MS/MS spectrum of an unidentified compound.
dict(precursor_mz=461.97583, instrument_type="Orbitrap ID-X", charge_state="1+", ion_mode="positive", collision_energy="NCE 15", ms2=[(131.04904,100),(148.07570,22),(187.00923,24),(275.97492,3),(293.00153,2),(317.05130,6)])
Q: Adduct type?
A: [M+H]+
Q: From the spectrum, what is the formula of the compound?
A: C18H15Cl4N3OS
Q: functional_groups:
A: amide, aniline nitrogen, benzene ring, aryl chloride
Q: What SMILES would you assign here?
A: O=C(C=Cc1ccccc1)NC(NC(=S)Nc1ccc(Cl)cc1)C(Cl)(Cl)Cl
